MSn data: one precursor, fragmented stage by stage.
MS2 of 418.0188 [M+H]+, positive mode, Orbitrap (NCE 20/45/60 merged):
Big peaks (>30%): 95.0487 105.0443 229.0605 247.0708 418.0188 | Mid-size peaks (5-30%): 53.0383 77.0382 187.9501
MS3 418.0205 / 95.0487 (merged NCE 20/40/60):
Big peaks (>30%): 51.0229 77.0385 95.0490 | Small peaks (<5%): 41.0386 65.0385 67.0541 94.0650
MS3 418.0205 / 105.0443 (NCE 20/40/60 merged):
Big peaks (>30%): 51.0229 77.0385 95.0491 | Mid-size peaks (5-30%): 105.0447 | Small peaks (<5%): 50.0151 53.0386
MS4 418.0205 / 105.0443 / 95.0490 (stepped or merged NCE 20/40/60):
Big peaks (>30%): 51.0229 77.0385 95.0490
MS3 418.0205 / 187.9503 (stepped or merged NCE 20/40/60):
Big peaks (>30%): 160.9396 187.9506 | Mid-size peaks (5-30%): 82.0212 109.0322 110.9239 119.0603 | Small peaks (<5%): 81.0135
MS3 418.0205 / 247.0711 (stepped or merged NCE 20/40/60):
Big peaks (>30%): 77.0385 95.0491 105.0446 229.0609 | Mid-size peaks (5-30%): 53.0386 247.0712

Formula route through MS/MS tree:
C18H14BrFN3O3+, minus C12H10N2O3 gives C6H4BrFN+
{"formula": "C18H13BrFN3O3", "smiles": "COc1cc(=O)n(-c2ccccc2)nc1C(=O)Nc1ccc(Br)cc1F"}
